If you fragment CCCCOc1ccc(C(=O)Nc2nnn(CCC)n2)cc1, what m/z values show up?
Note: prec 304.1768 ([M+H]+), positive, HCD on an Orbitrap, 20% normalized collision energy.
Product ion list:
> mass=95.0491;height=11
> mass=121.0285;height=5
> mass=151.1117;height=9
> mass=154.0723;height=8
> mass=177.0911;height=44
> mass=262.1301;height=18
> mass=286.1666;height=9
> mass=304.1768;height=100
